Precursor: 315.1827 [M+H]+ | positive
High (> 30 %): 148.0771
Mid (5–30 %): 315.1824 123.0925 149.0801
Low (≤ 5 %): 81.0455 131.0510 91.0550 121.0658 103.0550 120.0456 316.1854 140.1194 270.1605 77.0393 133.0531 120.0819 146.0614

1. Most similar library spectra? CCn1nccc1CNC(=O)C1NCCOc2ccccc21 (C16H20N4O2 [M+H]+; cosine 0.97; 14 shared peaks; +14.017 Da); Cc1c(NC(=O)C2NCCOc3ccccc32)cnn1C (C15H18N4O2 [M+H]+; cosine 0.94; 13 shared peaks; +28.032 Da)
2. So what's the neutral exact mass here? 314.1743
3. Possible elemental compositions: C17H22N4O2 (+3.7 ppm), C9H26N6O4S (+5.7 ppm), C16H26O6 (+7.9 ppm); 26 CHNOPSFCl formulas within 10 ppm
4. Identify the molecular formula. C17H22N4O2
5. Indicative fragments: 91.0550 = benzyl/tropylium
6. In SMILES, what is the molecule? CC(C)n1ccc(CNC(=O)C2NCCOc3ccccc32)n1
7. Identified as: N-{[1-(propan-2-yl)-1H-pyrazol-3-yl]methyl}-2,3,4,5-tetrahydro-1,4-benzoxazepine-5-carboxamide
8. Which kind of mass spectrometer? Bruker timsTOF Pro 2
9. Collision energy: stepped 20/40/60 eV
